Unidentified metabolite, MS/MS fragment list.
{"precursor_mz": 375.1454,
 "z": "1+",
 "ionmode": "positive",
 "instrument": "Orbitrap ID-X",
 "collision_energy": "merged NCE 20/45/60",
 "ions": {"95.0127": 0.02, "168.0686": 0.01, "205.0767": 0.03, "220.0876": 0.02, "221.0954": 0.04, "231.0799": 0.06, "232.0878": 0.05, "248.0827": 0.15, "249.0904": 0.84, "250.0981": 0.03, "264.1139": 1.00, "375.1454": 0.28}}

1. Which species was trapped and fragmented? [M+H]+
2. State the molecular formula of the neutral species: C21H18N4O3
3. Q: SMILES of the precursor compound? COc1ccc2c(n1)c(CCNC(=O)c1ccco1)c1n2Cc2cccnc2-1
4. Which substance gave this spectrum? nmdpef
